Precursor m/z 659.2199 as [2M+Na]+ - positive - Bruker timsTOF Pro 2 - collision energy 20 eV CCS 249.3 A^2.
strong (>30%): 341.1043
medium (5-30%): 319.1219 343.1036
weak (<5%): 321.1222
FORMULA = C15H18N4O2S
